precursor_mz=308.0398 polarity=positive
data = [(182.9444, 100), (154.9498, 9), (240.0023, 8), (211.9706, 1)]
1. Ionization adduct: [M+H]+
2. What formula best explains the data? C13H14BrN3O
3. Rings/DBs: 8
4. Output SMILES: O=C(NCCCn1ccnc1)c1cccc(Br)c1
5. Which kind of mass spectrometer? Bruker timsTOF Pro 2
6. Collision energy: 40 eV
7. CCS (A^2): 167.6
